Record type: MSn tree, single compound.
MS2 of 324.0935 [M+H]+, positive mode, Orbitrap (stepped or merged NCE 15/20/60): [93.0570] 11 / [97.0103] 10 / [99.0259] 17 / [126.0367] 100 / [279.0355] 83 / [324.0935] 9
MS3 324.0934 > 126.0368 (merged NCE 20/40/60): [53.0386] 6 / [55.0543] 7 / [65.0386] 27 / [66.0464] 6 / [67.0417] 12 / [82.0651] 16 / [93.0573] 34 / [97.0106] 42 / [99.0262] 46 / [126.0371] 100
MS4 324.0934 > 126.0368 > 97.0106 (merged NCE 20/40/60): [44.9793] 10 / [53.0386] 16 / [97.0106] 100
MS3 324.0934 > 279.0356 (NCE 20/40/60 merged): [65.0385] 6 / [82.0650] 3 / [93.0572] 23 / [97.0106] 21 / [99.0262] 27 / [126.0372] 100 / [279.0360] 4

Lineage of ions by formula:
C15H19ClN3OS+ -(C9H11ClN2O)-> C6H8NS+ -(CH3N)-> C5H5S+
C15H19ClN3OS+ -(C2H7N)-> C13H12ClN2OS+
So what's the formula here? C15H18ClN3OS. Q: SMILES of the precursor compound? CN(C)C(CNC(=O)Nc1ccc(Cl)cc1)c1cccs1.
